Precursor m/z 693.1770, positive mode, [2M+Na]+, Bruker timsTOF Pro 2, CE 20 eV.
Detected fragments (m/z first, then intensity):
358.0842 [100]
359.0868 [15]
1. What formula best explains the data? C15H17N3O4S
